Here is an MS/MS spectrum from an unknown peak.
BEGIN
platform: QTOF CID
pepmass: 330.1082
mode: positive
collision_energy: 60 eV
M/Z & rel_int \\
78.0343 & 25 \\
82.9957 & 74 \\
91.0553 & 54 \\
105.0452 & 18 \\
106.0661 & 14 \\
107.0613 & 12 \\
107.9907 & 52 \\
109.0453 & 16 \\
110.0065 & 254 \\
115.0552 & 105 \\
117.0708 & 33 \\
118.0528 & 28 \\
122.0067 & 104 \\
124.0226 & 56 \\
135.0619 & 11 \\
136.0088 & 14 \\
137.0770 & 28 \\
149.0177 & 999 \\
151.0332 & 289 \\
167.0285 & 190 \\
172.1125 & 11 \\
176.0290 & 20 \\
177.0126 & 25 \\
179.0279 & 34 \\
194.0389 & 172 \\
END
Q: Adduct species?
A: [M+H]+
Q: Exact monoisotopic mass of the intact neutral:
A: 329.0998
Q: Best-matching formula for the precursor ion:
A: C17H17FN3OS+
Q: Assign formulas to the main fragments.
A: 194.0389 C8H8N3OS+, 179.0279 C8H7N2OS+
Q: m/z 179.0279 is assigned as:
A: C8H7N2OS+
Q: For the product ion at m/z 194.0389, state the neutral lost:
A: C9H9F
Q: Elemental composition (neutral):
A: C17H16FN3OS
Q: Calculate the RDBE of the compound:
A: 11
Q: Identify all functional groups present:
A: amide, benzene ring, pyridine, aryl fluoride
Q: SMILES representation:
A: Cc1ccc(C(C)NC(=O)c2cnc3snc(C)c3c2)cc1F
